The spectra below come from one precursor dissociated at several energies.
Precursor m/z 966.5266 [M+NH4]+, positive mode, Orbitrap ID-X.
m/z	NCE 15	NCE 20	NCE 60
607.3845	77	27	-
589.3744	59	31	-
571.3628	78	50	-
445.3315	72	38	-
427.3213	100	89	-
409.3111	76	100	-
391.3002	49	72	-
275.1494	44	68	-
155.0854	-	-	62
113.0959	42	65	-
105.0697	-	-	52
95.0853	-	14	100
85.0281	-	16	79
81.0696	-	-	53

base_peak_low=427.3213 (C28H43O3+); base_peak_high=95.0853 (C7H11+)
fragments: 607.3845 C34H55O9+; 589.3744 C34H53O8+; 571.3628 C34H51O7+; 445.3315 C28H45O4+; 427.3213 C28H43O3+; 409.3111 C28H41O2+; 113.0959 C7H13O+; 95.0853 C7H11+
formula: C46H76O20
smiles: CC(C)=C(C)CC(O)C(C)C1CCC2C3C4OC4C4(O)CC(OC5OC(CO)C(OC6OC(CO)C(OC7OC(CO)C(O)C(O)C7O)C(O)C6O)C(O)C5O)CC(O)C4(C)C3CCC12C
